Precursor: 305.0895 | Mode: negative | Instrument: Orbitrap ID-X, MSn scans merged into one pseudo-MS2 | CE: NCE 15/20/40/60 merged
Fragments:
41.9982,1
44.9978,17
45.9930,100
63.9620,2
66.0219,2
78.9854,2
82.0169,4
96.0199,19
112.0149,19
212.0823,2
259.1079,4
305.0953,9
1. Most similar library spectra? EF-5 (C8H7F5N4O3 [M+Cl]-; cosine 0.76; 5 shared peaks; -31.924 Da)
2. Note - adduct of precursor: [M+HCOO]-
3. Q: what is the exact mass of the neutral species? 260.0909
4. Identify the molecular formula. C12H12N4O3
5. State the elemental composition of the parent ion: C13H13N4O5-
6. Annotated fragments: 112.0149 C3H2N3O2-, 96.0199 C3H2N3O-, 82.0169 C3H2N2O-, 45.9930 NO2-
7. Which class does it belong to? Organic nitro compounds
8. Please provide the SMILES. n1(CC(=O)NCc2ccccc2)ccnc1[N+](=O)[O-]
9. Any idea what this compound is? Benznidazole
